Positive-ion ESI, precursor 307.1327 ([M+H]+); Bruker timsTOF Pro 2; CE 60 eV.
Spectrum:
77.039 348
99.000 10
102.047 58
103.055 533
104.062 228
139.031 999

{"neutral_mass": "306.1247", "precursor_ion": "C15H20ClN4O+", "fragments": "139.031 C8H8Cl+; 104.062 C8H8+; 103.055 C8H7+; 102.047 C8H6+; 77.039 C6H5+", "diagnostic_ions": "77.039 = phenyl", "formula": "C15H19ClN4O", "rdbe": "8", "groups": "alcohol, tertiary amine, benzene ring, pyrrolidine, aryl chloride", "name": "1-[(4-chloro-3-methylphenyl)methyl]-3-[(1H-1,2,3-triazol-1-yl)methyl]pyrrolidin-3-ol", "smiles": "Cc1cc(CN2CCC(O)(Cn3ccnn3)C2)ccc1Cl"}
